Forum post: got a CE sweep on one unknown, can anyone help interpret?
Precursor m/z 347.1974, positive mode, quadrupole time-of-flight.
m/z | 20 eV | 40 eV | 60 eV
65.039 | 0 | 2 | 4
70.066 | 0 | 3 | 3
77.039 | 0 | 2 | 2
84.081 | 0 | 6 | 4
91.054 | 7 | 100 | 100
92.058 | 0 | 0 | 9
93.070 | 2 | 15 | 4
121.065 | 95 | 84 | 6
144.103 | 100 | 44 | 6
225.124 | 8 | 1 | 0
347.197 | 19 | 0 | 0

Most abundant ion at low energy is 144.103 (C7H14NO2+); at high energy it is 91.054 (C7H7+).
ADDUCT: [M+H]+
FRAGMENTS: 144.103 C7H14NO2+, 121.065 C8H9O+, 93.070 C7H9+, 91.054 C7H7+
FORMULA: C19H26N2O4
SMILES: COc1ccccc1COCC(O)CN1CCCC1c1cc(C)no1
